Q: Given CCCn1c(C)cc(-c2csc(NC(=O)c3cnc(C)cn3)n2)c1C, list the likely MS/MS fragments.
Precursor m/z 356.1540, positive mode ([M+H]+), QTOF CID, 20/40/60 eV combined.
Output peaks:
S 30-100%: 356.154 | M 5-30%: 262.101 235.114 220.053 219.046 206.075 193.070 192.060 161.119 93.045 | W 0-5%: 313.099 220.092 219.095 218.039 207.082 205.031 160.112 132.081 121.040
CCS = 191.2
